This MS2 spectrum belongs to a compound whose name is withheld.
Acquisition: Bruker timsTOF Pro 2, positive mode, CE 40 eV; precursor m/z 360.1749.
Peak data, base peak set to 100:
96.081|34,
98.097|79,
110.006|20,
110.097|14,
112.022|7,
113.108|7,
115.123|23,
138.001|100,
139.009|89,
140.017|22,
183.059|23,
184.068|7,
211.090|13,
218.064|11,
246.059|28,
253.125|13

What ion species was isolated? [M+H]+
What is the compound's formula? C19H25N3O2S
Can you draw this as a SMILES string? Cc1ccc(OCc2nc(CC(=O)NCCC3CCNC3)cs2)cc1
